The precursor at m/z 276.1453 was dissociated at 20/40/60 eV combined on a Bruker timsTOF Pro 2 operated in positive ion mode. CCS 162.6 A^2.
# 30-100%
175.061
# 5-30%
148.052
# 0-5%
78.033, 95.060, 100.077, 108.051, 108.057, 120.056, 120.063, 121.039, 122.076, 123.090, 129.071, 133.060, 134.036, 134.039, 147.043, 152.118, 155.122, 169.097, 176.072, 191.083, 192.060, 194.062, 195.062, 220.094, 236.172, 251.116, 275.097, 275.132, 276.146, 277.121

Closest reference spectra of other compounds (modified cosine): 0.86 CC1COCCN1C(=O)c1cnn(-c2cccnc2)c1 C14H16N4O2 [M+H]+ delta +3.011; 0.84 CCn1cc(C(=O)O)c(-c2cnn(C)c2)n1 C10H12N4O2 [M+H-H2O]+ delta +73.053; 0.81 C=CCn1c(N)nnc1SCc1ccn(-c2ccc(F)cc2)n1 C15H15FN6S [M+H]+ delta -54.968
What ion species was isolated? [M+H]+
Formula: C13H17N5O2
Main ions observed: 175.061 C8H7N4O+, 148.052 C7H6N3O+
Enter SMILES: Cn1cc(-c2n[nH]cc2C(=O)NC2CCOCC2)cn1
